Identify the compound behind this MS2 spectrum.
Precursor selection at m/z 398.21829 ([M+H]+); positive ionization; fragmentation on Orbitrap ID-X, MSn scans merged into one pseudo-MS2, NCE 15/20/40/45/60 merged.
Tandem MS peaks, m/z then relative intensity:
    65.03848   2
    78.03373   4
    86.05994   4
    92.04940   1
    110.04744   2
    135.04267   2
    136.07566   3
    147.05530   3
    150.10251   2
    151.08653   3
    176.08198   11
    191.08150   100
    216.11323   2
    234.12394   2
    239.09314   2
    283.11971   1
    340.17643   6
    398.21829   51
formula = C21H27N5O3
smiles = CC1CN(c2ccc(NC(=O)c3ccc(N4CCOCC4)nc3)cn2)CC(C)O1
